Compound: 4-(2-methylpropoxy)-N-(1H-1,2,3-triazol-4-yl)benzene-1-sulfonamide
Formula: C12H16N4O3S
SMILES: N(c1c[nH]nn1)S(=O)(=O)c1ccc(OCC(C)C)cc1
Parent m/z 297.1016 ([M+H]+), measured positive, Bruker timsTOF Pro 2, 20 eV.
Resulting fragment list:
94.042:0.032  141.001:0.581  156.996:0.079  197.064:0.221  213.059:0.060  241.040:0.101  297.102:1.000
